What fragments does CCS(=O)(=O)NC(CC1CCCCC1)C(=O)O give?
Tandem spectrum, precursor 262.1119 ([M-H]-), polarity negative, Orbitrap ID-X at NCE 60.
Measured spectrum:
m/z 63.962|1000,64.970|48,78.973|28,79.981|114,93.001|350,108.012|119,170.118|182.
